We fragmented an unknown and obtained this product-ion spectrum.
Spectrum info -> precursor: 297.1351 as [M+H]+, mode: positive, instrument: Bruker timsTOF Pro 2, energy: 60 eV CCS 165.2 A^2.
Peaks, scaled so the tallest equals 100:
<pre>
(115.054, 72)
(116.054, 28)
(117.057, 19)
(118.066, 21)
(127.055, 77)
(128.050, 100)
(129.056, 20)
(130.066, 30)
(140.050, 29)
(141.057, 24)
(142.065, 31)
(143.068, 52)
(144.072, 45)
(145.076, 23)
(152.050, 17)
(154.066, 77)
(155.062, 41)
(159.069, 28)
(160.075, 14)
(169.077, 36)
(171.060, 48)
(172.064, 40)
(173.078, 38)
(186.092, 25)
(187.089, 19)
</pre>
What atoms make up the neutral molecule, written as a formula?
C16H16N4O2
Which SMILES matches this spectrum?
COc1cc(CNC(=O)Cn2cccn2)c2ccccc2n1
Name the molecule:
N-[(2-methoxyquinolin-4-yl)methyl]-2-(1H-pyrazol-1-yl)acetamide
